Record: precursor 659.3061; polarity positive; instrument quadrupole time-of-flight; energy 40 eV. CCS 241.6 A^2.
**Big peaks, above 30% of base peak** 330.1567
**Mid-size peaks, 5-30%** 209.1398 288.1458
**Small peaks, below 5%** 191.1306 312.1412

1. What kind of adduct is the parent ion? [2M+H]+
2. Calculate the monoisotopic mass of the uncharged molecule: 329.1488
3. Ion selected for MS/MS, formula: C32H39N10O6+
4. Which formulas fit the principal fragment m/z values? 330.1567 C16H20N5O3+; 288.1458 C14H18N5O2+; 209.1398 C10H17N4O+
5. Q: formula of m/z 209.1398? C10H17N4O+
6. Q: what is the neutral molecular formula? C16H19N5O3
7. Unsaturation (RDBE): 10
8. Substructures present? amide, pyridine, piperidine, pyrazole
9. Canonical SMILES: c1cnc(O)c(C(=O)N2CCCC(c3n[nH]cc3NC(C)=O)C2)c1
